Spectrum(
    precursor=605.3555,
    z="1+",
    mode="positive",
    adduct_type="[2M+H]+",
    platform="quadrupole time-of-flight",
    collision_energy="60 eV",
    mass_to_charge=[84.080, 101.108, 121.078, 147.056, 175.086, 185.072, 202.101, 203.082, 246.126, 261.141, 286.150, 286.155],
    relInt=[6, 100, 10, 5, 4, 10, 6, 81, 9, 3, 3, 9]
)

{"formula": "C16H22N4O2", "fragments": "286.155 C16H20N3O2+; 203.082 C11H11N2O2+; 185.072 C11H9N2O+; 121.078 C7H9N2+; 101.108 C5H13N2+", "groups": "amide, secondary amine, benzene ring, piperazine, imidazole", "smiles": "CC1CN(C(=O)CCCc2ccc3[nH]c(=O)[nH]c3c2)CCN1"}
